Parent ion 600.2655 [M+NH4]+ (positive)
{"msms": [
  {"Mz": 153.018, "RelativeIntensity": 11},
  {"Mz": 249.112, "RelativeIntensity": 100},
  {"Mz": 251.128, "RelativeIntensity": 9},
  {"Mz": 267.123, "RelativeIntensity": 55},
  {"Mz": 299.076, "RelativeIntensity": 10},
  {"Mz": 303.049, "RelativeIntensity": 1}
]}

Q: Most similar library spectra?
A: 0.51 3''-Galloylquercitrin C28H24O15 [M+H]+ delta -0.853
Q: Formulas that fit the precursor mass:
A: C22H43Cl2F2N4O5P (+0.1 ppm), C28H38O13 (+0.7 ppm), C30H32F2N4O6 (+4.6 ppm); 290 CHNOPSFCl formulas within 5 ppm
Q: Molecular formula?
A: C28H38O13
Q: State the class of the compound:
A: Lignan glycosides
Q: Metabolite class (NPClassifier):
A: Shikimates and Phenylpropanoids / Lignans
Q: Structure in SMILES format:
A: COc1cc(C2c3c(cc(OC)c(O)c3OC)CC(CO)C2COC2OC(CO)C(O)C(O)C2O)cc(OC)c1O
Q: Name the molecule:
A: (-)-Lyoniresinol 9'-O-glucoside
Q: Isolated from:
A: Acanthus ilicifolius, Cordiera sessilis, Chaenomeles sinensis, Barleria lupulina and 1 more
Q: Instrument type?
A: Orbitrap ID-X
Q: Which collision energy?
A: 15% (normalized)
